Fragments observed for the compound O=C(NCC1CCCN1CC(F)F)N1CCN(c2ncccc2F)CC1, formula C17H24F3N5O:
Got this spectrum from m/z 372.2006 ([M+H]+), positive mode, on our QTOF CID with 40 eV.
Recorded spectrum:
m/z 94.0467 (4)[C3H6F2N+] m/z 120.0624 (7)[C5H8F2N+] m/z 139.0671 (20)[C7H8FN2+] m/z 146.0779 (6)[C7H10F2N+] m/z 148.0937 (100)[C7H12F2N+] m/z 166.0781 (2)[C5H10F2N3O+] m/z 182.1095 (10) m/z 191.0994 (93)[C8H13F2N2O+] m/z 208.0883 (2)[C10H11FN3O+].
CCS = 188.1
